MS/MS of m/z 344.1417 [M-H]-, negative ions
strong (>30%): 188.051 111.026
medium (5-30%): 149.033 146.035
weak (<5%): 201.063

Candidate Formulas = C18H20FN3O3 (+0.3 ppm), C11H20FN9OS (-1.7 ppm), C12H26Cl2FN5O (-2.5 ppm); 58 CHNOPSFCl formulas within 10 ppm
Formula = C18H20FN3O3
Fragments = 146.035 C7H4N3O-, 111.026 C6H4FO-
Smiles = O=C(NCc1ccc(Oc2ccc(F)cc2)nc1)NCC1CCOC1
Instrument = Bruker timsTOF Pro 2
Collision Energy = 40 eV
Ccs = 192.3
